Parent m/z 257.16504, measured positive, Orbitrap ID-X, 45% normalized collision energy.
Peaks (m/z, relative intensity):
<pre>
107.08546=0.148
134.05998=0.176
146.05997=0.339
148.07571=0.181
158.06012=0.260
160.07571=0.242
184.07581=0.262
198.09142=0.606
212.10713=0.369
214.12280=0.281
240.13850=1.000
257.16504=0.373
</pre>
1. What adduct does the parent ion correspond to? [M+H]+
2. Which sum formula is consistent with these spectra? C16H20N2O
3. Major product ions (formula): 240.13850 C16H18NO+, 214.12280 C14H16NO+, 212.10713 C14H14NO+, 198.09142 C13H12NO+, 184.07581 C12H10NO+, 160.07571 C10H10NO+, 158.06012 C10H8NO+, 146.05997 C9H8NO+
4. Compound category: Organoheterocyclic compounds > Phenanthrolines
5. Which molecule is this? huperzine b
6. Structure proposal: CC1=CC2Cc3[nH]c(=O)ccc3C3(C1)NCCCC23
